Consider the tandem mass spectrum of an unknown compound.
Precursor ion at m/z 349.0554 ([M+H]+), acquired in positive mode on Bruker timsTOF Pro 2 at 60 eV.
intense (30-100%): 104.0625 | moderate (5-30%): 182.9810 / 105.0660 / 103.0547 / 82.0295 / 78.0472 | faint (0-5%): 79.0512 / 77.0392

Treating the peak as [M+H]+ leaves a neutral of 349.0554 - 1.0073 = 348.0481 Da.
Allowing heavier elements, C16H17BrN2O2 fits at +2.3 ppm (RDBE 9).
Annotated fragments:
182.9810 C8H8Br+, loss of C8H10N2O2
104.0625 C8H8+, loss of C8H10BrN2O2
103.0547 C8H7+, loss of C8H11BrN2O2
82.0295 C4H4NO+, loss of C12H14BrNO
78.0472 C6H6+, loss of C10H12BrN2O2
77.0392 C6H5+, loss of C10H13BrN2O2; phenyl
Output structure C(C)(NC(=O)C1(c2cc(C)no2)CC1)c1ccc(Br)cc1, formula C16H17BrN2O2.
